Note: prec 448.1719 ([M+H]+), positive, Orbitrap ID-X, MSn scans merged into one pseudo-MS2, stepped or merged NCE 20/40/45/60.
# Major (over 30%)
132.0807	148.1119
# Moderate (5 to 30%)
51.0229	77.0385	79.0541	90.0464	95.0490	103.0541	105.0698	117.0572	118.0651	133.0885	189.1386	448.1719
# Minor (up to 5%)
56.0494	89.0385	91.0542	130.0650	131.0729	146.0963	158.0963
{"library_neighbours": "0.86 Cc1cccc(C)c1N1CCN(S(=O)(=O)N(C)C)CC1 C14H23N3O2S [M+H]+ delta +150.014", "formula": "C22H29N3O3S2", "precursor_ion": "C22H30N3O3S2+", "fragments": "189.1386 C12H17N2+; 148.1119 C10H14N+; 133.0885 C9H11N+; 132.0807 C9H10N+; 117.0572 C8H7N+; 105.0698 C8H9+; 77.0385 C6H5+; 51.0229 C4H3+", "name": "1-(2-{[4-(2,5-DIMETHYLPHENYL)PIPERAZIN-1-YL]SULFONYL}-4H,5H,6H,7H-THIENO[3,2-C]PYRIDIN-5-YL)PROPAN-1-ONE", "smiles": "CCC(=O)N1CCc2sc(S(=O)(=O)N3CCN(c4cc(C)ccc4C)CC3)cc2C1"}
